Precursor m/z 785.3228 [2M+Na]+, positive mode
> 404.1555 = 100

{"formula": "C19H22F3N3O2", "precursor_ion": "C38H44F6N6NaO4+", "instrument": "Bruker timsTOF Pro 2", "collision_energy": "40 eV", "ccs": "277.6"}
